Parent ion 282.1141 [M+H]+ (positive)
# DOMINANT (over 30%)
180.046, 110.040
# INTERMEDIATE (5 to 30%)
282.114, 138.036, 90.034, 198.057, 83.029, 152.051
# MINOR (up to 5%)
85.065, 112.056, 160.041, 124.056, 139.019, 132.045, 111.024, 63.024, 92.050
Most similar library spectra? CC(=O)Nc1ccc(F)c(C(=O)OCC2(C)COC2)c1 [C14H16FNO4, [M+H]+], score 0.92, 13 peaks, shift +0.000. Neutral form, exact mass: 281.1063. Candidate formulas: C14H16FNO4 (+1.7 ppm), C8H20N5O2PS (-2.5 ppm), C9H17ClFN5O2 (+4.8 ppm); 25 CHNOPSFCl formulas within 10 ppm. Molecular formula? C14H16FNO4. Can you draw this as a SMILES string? c1c(C(=O)OCC2(C)COC2)ccc(F)c1NC(C)=O. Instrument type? Bruker timsTOF Pro 2. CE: 20/40/60 eV combined. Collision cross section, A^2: 163.3.
